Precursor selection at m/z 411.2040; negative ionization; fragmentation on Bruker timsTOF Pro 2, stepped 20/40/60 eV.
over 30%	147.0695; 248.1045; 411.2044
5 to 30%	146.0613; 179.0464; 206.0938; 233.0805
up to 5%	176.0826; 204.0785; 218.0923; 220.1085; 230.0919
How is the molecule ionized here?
[M-H]-
Mass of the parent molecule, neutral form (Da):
412.2111
Formula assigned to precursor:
C22H27N4O4-
Label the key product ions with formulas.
248.1045 C12H14N3O3-, 147.0695 C7H7N4-, 146.0613 C9H8NO-
Which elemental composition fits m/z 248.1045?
C12H14N3O3-
Identify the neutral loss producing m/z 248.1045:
C10H13NO
Composition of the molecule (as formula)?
C22H28N4O4
What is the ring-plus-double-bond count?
11
Groups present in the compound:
amide, methoxy, aniline nitrogen, benzene ring, morpholine, pyrimidine
Report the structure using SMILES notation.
COc1ccc2c(c1)CCCN2C(=O)CCc1c(C)nc(N2CCOCC2)[nH]c1=O
